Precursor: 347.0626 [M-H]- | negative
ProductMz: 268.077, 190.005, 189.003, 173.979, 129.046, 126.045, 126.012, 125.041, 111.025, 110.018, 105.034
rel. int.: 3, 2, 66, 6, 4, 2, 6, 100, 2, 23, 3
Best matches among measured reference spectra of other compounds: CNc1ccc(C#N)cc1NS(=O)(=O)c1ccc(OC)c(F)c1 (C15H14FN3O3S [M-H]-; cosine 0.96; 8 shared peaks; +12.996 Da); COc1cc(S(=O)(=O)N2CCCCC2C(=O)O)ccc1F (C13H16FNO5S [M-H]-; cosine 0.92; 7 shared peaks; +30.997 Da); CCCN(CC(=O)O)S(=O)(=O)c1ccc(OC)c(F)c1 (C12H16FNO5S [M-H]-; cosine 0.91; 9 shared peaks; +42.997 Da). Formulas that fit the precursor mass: C17H17ClN2O2S (-0.1 ppm), C15H13FN4O3S (+1.8 ppm), C11H22Cl2N2O4S (+6.2 ppm), C10H22ClN2O5PS (+6.7 ppm); 117 CHNOPSFCl formulas within 10 ppm. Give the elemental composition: C15H13FN4O3S. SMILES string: COc1ccc(S(=O)(=O)Nc2cc(-c3ccncc3)n[nH]2)cc1F. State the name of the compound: 3-fluoro-4-methoxy-N-[3-(pyridin-4-yl)-1H-pyrazol-5-yl]benzene-1-sulfonamide. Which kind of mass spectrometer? Bruker timsTOF Pro 2. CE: 40 eV. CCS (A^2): 179.2.
